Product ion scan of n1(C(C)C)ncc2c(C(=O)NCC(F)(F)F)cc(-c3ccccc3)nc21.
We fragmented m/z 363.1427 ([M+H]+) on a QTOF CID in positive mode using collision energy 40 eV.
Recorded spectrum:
168.0811|0.05
182.0842|0.03
194.0716|0.04
195.0789|0.03
196.0871|0.07
222.0666|0.03
301.0892|0.04
321.0967|1.00
Ion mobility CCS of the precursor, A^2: 187.8
